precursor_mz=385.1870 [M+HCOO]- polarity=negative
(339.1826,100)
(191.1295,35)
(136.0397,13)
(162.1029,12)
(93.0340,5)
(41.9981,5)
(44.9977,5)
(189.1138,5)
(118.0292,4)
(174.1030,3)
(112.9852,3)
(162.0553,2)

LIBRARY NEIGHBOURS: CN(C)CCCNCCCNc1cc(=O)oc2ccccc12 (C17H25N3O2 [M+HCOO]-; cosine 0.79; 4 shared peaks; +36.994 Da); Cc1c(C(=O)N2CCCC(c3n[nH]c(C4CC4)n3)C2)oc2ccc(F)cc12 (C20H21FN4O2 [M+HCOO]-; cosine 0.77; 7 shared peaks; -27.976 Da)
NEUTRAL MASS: 340.1899
FORMULA: C19H24N4O2
DIAGNOSTIC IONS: 41.9981 = cyanate
GROUPS: amide, benzene ring, piperidine
SMILES: CCOc1ccccc1C(=O)N1CCC(c2nc(C3CC3)n[nH]2)CC1
NAME: 4-(5-CYCLOPROPYL-4H-1,2,4-TRIAZOL-3-YL)-1-(2-ETHOXYBENZOYL)PIPERIDINE
INSTRUMENT: Orbitrap ID-X
COLLISION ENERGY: NCE 15/20/60 merged
